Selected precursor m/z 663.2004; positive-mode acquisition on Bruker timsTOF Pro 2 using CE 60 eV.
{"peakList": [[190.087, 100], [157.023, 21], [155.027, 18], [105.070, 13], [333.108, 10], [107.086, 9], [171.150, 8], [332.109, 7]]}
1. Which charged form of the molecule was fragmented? [2M+H]+
2. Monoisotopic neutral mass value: 331.0975
3. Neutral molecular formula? C18H18ClNO3
4. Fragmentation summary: 190.087 C11H12NO2+; 155.027 C8H8ClO+; 105.070 C8H9+
5. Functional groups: imide, methoxy, benzene ring, aryl chloride
6. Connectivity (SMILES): C1=CC2CCC1C1C(=O)N(Cc3cccc(OC)c3Cl)C(=O)C21
